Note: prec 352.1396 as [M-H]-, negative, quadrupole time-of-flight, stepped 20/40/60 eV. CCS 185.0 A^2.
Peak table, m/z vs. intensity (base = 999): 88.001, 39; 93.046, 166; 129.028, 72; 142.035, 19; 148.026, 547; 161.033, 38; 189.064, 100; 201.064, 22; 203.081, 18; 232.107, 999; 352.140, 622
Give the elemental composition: C16H18F3N5O. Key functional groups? urea; pyridine; imidazole; trifluoromethyl. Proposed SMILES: CN(CC1CCc2nc(C(F)(F)F)cn2C1)C(=O)Nc1ccncc1.
